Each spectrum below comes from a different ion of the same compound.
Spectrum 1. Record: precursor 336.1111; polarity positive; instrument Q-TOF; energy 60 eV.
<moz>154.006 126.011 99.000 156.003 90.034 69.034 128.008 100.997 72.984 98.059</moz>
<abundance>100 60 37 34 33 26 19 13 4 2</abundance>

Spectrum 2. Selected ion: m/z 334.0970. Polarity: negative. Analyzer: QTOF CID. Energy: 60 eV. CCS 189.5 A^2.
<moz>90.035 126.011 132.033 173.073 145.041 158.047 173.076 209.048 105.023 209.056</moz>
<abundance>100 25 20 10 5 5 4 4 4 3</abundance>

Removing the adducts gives 335.1038 from 336.1111 as [M+H]+, 335.1043 from 334.0970 as [M-H]-.
formula	C16H18ClN3O3
fragments	from the [M+H]+ precursor, 154.006 C7H5ClNO+; 126.011 C6H5ClN+; 90.034 C6H4N+; 69.034 C4H5O+
smiles	O=C(CNC(=O)C1CC1)Nc1ccc(C(=O)NC2CC2)c(Cl)c1
